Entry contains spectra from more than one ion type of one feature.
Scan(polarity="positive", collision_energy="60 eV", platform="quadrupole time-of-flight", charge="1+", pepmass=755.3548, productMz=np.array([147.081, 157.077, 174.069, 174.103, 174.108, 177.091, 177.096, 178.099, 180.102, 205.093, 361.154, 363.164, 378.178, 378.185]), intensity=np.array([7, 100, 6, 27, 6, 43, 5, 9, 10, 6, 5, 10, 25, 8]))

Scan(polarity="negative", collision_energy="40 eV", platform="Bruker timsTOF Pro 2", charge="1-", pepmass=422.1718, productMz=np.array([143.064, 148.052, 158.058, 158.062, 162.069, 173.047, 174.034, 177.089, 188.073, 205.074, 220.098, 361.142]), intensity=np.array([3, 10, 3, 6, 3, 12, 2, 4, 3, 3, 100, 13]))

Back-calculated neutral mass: 377.1738 from 755.3548 as [2M+H]+; 377.1736 from 422.1718 as [M+HCOO]-.
- Which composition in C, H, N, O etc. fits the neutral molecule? C22H23N3O3
- Identify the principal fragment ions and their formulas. from the [2M+H]+ precursor, 180.102 C10H14NO2+; 177.091 C11H13O2+; 174.103 C10H12N3+; 157.077 C10H9N2+; 147.081 C10H11O+
- Resolved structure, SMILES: COc1ccc(OC)c(C2CC2C(=O)NCc2ncc(-c3ccccc3)[nH]2)c1
